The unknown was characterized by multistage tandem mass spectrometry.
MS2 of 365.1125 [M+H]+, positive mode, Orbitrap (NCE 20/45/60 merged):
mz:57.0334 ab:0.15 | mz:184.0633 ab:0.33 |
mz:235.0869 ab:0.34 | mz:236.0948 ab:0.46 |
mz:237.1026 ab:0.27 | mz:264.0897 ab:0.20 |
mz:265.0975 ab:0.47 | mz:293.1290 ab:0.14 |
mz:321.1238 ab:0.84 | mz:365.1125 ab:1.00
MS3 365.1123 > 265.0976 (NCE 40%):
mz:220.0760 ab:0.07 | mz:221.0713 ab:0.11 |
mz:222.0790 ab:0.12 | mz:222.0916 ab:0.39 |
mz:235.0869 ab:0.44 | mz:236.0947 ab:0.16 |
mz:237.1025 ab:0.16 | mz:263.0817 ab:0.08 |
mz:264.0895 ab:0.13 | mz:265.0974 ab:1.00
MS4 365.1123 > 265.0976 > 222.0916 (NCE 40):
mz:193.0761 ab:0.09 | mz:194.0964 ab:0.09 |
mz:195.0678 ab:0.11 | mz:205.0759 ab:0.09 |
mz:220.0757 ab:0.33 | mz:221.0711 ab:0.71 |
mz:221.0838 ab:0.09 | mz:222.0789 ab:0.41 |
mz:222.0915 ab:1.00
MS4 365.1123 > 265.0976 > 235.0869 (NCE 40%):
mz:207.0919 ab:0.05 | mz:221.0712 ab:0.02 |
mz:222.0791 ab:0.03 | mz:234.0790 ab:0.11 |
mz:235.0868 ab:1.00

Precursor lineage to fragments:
C20H17N2O5+ -(C4H4O3)-> C16H13N2O2+ -(CHNO)-> C15H12NO+
C20H17N2O5+ -(C4H4O3)-> C16H13N2O2+ -(CH2O)-> C15H11N2O+
Question: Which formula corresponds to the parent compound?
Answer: C20H16N2O5
Question: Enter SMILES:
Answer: CCC1(O)C(=O)OCc2c1cc1n(c2=O)Cc2cc3c(O)cccc3nc2-1
Question: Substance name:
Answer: 10-Hydroxycamptothecin
